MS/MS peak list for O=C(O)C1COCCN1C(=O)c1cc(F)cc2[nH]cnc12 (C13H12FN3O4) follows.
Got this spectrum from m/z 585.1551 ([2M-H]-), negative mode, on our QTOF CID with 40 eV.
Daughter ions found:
135.0358; 4 [C7H4FN2-] / 179.0267; 18 / 248.0844; 13 [C12H11FN3O2-] / 292.0735; 100 [C13H11FN3O4-]
Collision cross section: 231.6
